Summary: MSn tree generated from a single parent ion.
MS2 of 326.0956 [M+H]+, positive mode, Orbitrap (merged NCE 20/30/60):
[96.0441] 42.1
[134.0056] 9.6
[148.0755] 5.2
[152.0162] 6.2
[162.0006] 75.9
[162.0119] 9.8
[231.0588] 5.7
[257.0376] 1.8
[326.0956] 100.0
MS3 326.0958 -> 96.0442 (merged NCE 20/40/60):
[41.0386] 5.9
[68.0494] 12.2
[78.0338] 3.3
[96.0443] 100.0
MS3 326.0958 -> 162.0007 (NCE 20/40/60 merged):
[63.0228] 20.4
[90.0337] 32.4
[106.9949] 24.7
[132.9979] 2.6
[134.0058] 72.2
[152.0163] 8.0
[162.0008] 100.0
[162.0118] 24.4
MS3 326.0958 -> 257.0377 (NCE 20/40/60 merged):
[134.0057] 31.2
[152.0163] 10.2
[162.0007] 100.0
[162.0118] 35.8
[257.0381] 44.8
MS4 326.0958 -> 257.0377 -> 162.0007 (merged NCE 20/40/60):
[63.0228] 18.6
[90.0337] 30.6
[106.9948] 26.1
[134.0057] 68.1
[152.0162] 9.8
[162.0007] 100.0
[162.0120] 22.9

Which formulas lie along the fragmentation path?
C17H16N3O2S+ -(C12H10N2OS)-> C5H6NO+
C17H16N3O2S+ -(C9H12N2O)-> C8H4NOS+
Q: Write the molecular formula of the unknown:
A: C17H15N3O2S
Q: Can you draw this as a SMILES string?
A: O=C(c1ccc2ncsc2c1)N1CC(COc2cccnc2)C1
